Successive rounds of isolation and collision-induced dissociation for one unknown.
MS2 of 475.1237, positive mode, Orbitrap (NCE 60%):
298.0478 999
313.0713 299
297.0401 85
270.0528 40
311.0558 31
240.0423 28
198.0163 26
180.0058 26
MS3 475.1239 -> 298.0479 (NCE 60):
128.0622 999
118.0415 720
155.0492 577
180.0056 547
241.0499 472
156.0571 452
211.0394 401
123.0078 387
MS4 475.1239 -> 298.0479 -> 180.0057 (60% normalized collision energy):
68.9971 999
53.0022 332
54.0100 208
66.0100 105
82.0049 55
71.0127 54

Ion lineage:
C23H23O11+ -(C7H13O5)-> C16H10O6+
adduct	[M+H]+
formula	C23H22O11
class	Isoflavonoid O-glycosides
smiles	COc1c2c(cc3occ(-c4ccc(OC5OC(CO)C(O)C(O)C5O)cc4)c(=O)c13)OCO2
name	5-Methoxy-4'-(beta-D-glucopyranosyloxy)-6,7-(methylenedioxy)isoflavone
main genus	Iris
